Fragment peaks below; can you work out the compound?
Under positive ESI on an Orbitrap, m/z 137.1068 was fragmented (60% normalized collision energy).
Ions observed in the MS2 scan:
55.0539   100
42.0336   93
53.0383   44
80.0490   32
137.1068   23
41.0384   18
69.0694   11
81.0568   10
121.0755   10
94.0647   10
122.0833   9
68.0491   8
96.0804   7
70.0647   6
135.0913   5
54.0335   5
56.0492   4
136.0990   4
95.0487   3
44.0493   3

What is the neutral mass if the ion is [M+H]+? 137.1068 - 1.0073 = 136.0995 Da.
Got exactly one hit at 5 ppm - C8H12N2, -3.9 ppm error, RDBE 4.
Product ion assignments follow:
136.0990 C8H12N2+, loss of H
122.0833 C7H10N2+, loss of a methyl radical (CH3)
121.0755 C7H9N2+, loss of CH4
Chemical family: Pyrazines
Solution: 2,3,5,6-Tetramethylpyrazine (C8H12N2), SMILES Cc1nc(C)c(C)nc1C.
